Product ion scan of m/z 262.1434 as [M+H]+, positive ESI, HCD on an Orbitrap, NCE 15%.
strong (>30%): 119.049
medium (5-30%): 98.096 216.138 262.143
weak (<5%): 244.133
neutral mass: 261.1365
formula: C15H19NO3
precursor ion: C15H20NO3+
fragments: 216.138 C14H18NO+, 119.049 C8H7O+, 98.096 C6H12N+
groups: carboxylic acid; amide; benzene ring
smiles: O=C(O)C1(NC(=O)c2ccccc2C)CCCCC1
